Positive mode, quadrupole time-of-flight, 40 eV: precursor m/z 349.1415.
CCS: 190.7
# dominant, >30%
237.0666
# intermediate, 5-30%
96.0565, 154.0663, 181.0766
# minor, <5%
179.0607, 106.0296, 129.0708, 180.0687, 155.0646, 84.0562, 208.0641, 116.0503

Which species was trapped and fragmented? [M+H]+
Possible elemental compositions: C18H16N6O2 (+2.2 ppm), C15H26ClN2O3P (-7.9 ppm), C20H25ClOS (+7.9 ppm); 84 CHNOPSFCl formulas within 10 ppm
Candidate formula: C18H16N6O2
Identify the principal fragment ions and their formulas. 237.0666 C14H9N2O2+; 181.0766 C12H9N2+; 96.0565 C4H6N3+
Give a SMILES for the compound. Cn1cnnc1CNC(=O)c1cc(-c2ccco2)nn1-c1ccccc1
